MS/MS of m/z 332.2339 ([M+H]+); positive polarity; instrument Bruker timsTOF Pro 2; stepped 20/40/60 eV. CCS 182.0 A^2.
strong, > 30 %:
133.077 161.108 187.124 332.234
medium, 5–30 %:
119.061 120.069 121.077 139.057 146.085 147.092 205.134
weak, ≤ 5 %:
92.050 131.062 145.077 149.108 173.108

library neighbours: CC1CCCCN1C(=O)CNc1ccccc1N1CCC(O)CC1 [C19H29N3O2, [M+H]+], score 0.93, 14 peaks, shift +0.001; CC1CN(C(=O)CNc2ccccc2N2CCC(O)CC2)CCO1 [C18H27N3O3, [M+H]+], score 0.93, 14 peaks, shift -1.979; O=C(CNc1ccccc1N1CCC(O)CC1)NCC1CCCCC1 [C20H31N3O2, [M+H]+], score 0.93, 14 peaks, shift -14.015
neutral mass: 331.2260
formula: C19H29N3O2
fragments: 205.134 C12H17N2O+; 187.124 C12H15N2+; 161.108 C10H13N2+; 146.085 C9H10N2+; 139.057 C11H7+; 133.077 C8H9N2+; 120.069 C7H8N2+; 119.061 C7H7N2+
smiles: CC1CCCN(C(=O)CNc2ccccc2N2CCC(O)CC2)C1
